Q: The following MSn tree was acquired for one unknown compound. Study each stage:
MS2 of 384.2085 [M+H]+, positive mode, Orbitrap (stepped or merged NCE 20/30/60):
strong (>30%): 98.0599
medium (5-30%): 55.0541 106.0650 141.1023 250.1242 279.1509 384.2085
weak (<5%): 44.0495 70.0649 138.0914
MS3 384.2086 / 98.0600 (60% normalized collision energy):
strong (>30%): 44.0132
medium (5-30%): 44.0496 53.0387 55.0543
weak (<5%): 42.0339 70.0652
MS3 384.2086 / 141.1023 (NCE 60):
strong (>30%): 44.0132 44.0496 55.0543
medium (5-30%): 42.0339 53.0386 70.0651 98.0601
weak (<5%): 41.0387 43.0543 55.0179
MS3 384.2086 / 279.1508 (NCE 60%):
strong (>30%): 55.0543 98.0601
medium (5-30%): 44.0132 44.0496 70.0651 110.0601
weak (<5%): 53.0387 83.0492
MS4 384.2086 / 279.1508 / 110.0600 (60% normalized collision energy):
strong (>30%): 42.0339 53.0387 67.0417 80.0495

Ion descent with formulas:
C22H27FN3O2+, minus C17H19FN2O gives C5H8NO+
C22H27FN3O2+, minus C15H14FNO gives C7H13N2O+
C22H27FN3O2+, minus C7H7N gives C15H20FN2O2+, minus C9H12FNO gives C6H8NO+
{"formula": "C22H26FN3O2", "class": "Azaspirodecane derivatives", "smiles": "O=C1NCN(c2ccccc2)C12CCN(CCCOc1ccc(F)cc1)CC2", "name": "Spiramide"}
